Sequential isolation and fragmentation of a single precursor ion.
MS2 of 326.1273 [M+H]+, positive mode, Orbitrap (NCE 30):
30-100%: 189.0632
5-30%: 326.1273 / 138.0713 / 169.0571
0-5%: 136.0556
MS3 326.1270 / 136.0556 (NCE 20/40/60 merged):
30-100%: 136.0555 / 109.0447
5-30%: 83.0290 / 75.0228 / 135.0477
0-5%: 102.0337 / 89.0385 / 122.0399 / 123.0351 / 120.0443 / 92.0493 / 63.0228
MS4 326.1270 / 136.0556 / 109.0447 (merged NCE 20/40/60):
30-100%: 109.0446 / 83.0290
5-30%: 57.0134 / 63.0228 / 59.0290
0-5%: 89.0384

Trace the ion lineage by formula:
C16H16F4N3+, minus C8H9F3N2 gives C8H7FN+, minus CHN gives C7H6F+
Formula	C16H15F4N3
Smiles	Fc1ccc(N2CCN(c3ncccc3C(F)(F)F)CC2)cc1
